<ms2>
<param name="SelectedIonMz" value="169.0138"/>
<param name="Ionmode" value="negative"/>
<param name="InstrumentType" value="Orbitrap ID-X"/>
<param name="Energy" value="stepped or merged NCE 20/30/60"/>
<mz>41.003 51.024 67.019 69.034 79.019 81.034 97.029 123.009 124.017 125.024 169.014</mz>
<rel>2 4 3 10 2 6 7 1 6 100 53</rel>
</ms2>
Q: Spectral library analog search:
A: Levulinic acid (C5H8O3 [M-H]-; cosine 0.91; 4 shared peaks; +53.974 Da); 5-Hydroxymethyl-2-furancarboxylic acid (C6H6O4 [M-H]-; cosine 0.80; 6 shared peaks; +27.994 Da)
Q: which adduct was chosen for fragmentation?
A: [M-H]-
Q: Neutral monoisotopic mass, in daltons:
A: 170.0215
Q: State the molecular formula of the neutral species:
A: C7H6O5
Q: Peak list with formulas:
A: 125.024 C6H5O3-; 124.017 C6H4O3-; 97.029 C5H5O2-; 81.034 C5H5O-
Q: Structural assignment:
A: O=C(O)c1cc(O)c(O)c(O)c1
Q: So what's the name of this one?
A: Gallic acid
